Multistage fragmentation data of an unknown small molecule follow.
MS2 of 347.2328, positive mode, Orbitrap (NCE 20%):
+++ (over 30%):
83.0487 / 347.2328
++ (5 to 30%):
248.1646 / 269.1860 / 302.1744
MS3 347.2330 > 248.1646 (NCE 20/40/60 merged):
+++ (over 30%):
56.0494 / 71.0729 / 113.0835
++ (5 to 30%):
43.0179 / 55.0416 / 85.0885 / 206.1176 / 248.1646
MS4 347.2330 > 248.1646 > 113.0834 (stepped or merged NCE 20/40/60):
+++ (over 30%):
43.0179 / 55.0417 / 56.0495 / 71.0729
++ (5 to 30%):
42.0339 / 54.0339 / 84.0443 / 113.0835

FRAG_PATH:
C20H31N2O3+ -(C5H9NO)-> C15H22NO2+ -(C9H11O)-> C6H11NO+
Which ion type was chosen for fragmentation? [M+H]+. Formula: C20H30N2O3. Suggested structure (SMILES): CCN1CCN(C(=O)COc2cccc(C(C)C)c2)CC12CCOC2.
